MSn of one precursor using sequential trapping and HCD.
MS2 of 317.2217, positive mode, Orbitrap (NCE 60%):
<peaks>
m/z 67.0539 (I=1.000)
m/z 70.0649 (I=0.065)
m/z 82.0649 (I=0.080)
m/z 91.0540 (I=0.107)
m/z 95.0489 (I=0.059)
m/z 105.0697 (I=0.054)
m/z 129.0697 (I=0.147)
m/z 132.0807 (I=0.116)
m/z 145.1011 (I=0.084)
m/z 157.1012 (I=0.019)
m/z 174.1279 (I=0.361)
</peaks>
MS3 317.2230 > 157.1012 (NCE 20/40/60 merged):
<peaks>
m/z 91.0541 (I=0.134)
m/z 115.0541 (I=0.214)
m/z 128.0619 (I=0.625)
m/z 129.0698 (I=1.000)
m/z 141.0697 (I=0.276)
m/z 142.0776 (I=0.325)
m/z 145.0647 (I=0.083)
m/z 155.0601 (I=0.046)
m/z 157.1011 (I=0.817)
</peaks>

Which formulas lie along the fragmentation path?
C19H29N2O2+ -(C7H16N2O2)-> C12H13+
How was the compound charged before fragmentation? [M+H]+. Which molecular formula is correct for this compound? C19H28N2O2. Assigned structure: COC1CCCC1C(=O)N1CCC(CN)(c2ccccc2)CC1.
